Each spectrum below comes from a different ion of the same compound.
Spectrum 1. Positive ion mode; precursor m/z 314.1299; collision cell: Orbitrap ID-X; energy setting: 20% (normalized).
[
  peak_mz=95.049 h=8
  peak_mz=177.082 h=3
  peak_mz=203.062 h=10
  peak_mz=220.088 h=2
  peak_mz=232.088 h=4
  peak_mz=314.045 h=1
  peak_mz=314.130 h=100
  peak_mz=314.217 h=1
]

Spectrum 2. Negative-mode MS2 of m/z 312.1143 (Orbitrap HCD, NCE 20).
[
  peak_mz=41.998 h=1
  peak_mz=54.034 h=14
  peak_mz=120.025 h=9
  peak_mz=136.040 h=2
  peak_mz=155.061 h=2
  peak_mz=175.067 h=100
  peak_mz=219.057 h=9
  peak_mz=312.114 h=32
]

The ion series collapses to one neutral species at 313.1226 from 314.1299 as [M+H]+; 313.1216 from 312.1143 as [M-H]-.
{"formula": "C17H16FN3O2", "fragments": "from the [M-H]- precursor, 175.067 C10H8FN2-, 54.034 C3H4N-", "smiles": "Cn1nc(-c2ccc(F)cc2)cc1C(=O)NCCc1ccoc1"}
